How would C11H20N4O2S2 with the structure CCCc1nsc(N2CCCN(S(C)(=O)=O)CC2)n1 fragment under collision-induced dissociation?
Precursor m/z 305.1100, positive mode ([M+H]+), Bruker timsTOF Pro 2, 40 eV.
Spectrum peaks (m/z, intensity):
305.110:100[C11H21N4O2S2+] 236.052:49 209.042:43 204.081:30 180.015:31 171.083:44 170.075:41[C7H12N3S+] 158.075:34[C6H12N3S+] 157.067:20 156.060:24[C6H10N3S+] 143.052:20 129.049:19[C5H9N2S+] 124.088:46 122.028:19[C3H8NO2S+] 102.038:81[C4H8NS+] 98.085:28[C5H10N2+] 97.077:25[C5H9N2+] 83.073:24[C5H9N+] 82.065:26[C5H8N+] 68.050:22[C4H6N+]
